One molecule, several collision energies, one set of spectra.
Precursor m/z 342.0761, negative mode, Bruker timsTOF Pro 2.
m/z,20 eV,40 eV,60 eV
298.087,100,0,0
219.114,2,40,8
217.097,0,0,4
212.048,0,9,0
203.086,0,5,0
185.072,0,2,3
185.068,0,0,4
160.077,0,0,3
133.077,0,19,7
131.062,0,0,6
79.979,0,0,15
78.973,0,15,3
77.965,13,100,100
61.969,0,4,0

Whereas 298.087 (C12H16N3O4S-) is the most intense fragment under gentle conditions, 77.965 (NO2S-) prevails under harsh ones.
ADDUCT: [M-H]-
FRAGMENTS: 298.087 C12H16N3O4S-, 219.114 C12H15N2O2-, 133.077 C8H9N2-, 79.979 H2NO2S-, 78.973 HNO2S-, 77.965 NO2S-
FORMULA: C13H17N3O6S
NAME: 2-methoxy-2-methyl-2-[(1-sulfamoyl-2,3-dihydro-1H-indol-6-yl)carbamoyl]acetic acid
SMILES: O=S(N)(=O)N1CCc2ccc(NC(=O)C(C)(OC)C(=O)O)cc21
